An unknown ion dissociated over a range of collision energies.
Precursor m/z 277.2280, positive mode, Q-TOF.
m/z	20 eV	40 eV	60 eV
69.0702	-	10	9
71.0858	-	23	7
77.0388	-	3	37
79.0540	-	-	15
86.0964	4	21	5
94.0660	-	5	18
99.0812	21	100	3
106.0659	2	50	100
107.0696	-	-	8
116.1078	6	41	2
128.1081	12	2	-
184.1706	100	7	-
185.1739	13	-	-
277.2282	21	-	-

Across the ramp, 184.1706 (C11H22NO+) is the base peak at the low end and 106.0659 (C7H8N+) at the high end.
1. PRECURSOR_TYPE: [M+H]+
2. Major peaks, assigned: 184.1706 C11H22NO+; 128.1081 C7H14NO+; 116.1078 C6H14NO+; 106.0659 C7H8N+; 99.0812 C6H11O+; 94.0660 C6H8N+; 86.0964 C5H12N+; 79.0540 C6H7+
3. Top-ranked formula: C17H28N2O
4. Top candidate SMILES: CC(C)C(CNC(=O)CC(C)(C)C)Nc1ccccc1
